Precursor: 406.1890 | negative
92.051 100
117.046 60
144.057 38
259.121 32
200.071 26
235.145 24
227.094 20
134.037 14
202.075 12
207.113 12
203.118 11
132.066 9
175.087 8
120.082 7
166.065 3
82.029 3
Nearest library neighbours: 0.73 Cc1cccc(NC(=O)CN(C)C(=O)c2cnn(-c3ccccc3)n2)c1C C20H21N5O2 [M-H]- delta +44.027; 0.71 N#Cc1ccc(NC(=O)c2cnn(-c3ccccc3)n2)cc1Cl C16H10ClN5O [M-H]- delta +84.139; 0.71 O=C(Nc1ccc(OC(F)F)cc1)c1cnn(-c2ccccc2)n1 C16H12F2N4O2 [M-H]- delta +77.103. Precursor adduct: [M-H]-. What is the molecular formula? C22H25N5O3. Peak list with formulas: 259.121 C13H15N4O2-; 200.071 C12H10NO2-; 144.057 C8H6N3-. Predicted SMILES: COCCN(CC(=O)Nc1cccc(C)c1C)C(=O)c1cnn(-c2ccccc2)n1. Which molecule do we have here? N-(2,3-dimethylphenyl)-2-[N-(2-methoxyethyl)-1-(2-phenyl-2H-1,2,3-triazol-4-yl)formamido]acetamide. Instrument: Bruker timsTOF Pro 2. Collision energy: 40 eV. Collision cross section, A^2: 204.8.
